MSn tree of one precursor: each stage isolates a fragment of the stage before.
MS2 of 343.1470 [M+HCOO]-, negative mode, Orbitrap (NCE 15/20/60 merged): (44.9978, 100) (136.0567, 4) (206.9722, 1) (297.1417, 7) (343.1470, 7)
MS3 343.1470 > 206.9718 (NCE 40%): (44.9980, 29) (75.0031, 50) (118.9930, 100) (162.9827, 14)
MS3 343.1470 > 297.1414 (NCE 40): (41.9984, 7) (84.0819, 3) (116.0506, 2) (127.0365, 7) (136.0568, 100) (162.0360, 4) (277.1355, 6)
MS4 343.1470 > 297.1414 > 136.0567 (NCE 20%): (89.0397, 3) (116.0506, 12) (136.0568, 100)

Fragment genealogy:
C16H21F2N2O4- -(CH2O2)-> C15H19F2N2O2- -(C7H12FNO2)-> C8H7FN-
Formula: C15H20F2N2O2
Name: 1-{[4-(difluoromethyl)phenyl]methyl}-3-(2,2-dimethyloxolan-3-yl)urea
Smiles: CC1(C)OCCC1NC(=O)NCc1ccc(C(F)F)cc1
